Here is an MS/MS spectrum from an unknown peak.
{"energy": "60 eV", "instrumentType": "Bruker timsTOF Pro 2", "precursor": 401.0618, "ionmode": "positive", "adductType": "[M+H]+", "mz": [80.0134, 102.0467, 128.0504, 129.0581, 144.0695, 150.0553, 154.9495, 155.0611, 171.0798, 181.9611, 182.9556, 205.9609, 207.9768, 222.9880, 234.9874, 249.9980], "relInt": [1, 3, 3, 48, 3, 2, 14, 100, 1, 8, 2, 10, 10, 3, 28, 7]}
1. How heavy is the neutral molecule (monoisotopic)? 400.0535
2. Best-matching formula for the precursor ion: C18H18BrN4O2+
3. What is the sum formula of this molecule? C18H17BrN4O2
4. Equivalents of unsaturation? 12
5. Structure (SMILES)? O=C(NCc1cnn(-c2ccc(Br)cc2)c1)c1onc2c1CCCC2
6. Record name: N-{[1-(4-bromophenyl)-1H-pyrazol-4-yl]methyl}-4,5,6,7-tetrahydro-2,1-benzoxazole-3-carboxamide
